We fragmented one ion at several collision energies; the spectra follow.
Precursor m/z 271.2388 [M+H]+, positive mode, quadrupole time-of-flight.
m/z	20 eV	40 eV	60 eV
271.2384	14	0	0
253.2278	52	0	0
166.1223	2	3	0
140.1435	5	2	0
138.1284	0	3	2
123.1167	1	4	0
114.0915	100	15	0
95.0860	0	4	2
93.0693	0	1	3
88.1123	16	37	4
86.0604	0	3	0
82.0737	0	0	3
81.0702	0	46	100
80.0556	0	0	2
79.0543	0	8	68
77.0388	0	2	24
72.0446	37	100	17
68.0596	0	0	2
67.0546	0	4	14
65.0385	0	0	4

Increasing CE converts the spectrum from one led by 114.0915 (C6H12NO+) to one led by 81.0702 (C6H9+).
Key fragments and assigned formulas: 253.2278 C15H29N2O+; 114.0915 C6H12NO+; 88.1123 C5H14N+; 81.0702 C6H9+; 79.0543 C6H7+; 72.0446 C3H6NO+; 67.0546 C5H7+
MolecularFormula: C15H30N2O2
Name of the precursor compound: 3-ethyl-1-[3-(2-hydroxycyclohexyl)propyl]-3-(propan-2-yl)urea
Propose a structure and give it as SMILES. CCN(C(=O)NCCCC1CCCCC1O)C(C)C
